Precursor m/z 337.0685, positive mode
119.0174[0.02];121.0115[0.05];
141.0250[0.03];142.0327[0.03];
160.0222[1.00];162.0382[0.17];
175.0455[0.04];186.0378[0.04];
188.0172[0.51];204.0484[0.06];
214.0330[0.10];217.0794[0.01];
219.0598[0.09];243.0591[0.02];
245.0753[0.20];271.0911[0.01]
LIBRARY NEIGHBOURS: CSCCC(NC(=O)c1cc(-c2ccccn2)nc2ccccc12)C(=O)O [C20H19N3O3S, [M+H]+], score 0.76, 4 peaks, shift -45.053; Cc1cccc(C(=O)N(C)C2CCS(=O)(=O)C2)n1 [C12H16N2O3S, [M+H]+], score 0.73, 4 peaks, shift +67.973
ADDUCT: [M+H]+
FORMULA: C15H16N2O3S2
SMILES: CN(C(=O)c1cnc(-c2ccccc2)s1)C1CCS(=O)(=O)C1
INSTRUMENT: Bruker timsTOF Pro 2
COLLISION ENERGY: 40 eV
CCS: 180.0
